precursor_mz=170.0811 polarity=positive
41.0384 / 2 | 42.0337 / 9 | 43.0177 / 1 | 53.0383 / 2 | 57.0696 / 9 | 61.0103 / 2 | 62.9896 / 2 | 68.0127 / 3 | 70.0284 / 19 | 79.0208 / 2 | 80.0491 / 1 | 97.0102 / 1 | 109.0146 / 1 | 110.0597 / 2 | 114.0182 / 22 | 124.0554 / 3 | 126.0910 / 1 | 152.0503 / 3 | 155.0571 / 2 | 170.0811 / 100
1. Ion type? [M+H]+
2. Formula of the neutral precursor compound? C8H11NO3
3. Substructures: carboxylic acid
4. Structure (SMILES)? CC(C)(C)c1ocnc1C(=O)O
5. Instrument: Orbitrap ID-X
6. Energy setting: NCE 20/45/60 merged
